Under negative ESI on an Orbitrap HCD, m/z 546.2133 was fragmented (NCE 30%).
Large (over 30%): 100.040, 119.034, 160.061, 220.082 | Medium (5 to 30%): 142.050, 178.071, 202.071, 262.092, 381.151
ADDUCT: [M+HCOO]-
FORMULA: C18H35N3O13
NAME: D-Glucosaminide
SMILES: OC1OC(CO)C(OC2OC(CO)C(OC3OC(CO)C(O)C(O)C3N)C(O)C2N)C(O)C1N
